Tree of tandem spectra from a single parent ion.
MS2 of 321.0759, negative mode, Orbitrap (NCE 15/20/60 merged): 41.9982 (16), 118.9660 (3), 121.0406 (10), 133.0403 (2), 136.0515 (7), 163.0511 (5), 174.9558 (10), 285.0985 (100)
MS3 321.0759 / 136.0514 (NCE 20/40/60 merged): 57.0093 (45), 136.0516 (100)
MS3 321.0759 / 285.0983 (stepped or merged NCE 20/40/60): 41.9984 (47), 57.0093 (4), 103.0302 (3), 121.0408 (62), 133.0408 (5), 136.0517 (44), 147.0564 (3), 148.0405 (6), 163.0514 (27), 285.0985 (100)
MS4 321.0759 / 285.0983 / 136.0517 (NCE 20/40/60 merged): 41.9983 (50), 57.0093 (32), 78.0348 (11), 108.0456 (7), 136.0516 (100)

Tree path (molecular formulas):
C14H14ClN4O3-, minus C8H8ClNO2 gives C6H6N3O-
C14H14ClN4O3-, minus ClH gives C14H13N4O3-, minus C8H7NO2 gives C6H6N3O-
adduct	[M+Cl]-
formula	C14H14N4O3
name	Pyridoxal isonicotinoyl hydrazone
smiles	c1(CO)cnc(C)c(O)c1C=NNC(=O)c1ccncc1
